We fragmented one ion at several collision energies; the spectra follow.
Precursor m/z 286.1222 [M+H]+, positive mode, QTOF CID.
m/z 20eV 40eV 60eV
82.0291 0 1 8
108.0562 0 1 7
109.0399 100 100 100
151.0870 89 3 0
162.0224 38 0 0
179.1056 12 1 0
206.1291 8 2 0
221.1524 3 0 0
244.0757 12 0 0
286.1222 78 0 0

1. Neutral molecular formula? C12H19N3O3S
2. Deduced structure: Cc1c(C(=O)N(C)C2CS(=O)(=O)C2)cnn1C(C)C
